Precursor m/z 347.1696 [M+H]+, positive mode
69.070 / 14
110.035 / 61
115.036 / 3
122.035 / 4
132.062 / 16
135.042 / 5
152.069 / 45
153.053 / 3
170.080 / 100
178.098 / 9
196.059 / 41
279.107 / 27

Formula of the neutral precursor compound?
C15H21F3N4O2
Give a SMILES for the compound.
C1CN(C(=O)Nc2cnn(C(C)C3CC3)c2)CCC1(O)C(F)(F)F
Which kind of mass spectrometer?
Bruker timsTOF Pro 2
CE:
40 eV
CCS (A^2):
185.4
